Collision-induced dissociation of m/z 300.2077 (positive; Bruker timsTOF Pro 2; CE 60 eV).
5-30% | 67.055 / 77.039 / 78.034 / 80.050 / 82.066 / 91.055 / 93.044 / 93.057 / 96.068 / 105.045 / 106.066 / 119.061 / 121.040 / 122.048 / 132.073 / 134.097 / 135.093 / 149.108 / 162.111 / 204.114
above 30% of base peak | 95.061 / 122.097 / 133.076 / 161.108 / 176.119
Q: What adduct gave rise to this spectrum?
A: [M+H]+
Q: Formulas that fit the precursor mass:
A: C10H27ClFN7 (+1.2 ppm), C18H25N3O (+2.2 ppm), C17H30ClNO (-3.9 ppm); 11 CHNOPSFCl formulas within 10 ppm
Q: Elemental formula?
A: C18H25N3O
Q: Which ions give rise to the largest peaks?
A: 176.119 C10H14N3+, 161.108 C10H13N2+, 133.076 C8H9N2+
Q: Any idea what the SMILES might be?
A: O=C(Nc1ccc(N2CCCCC2)cn1)C(C1CC1)C1CC1
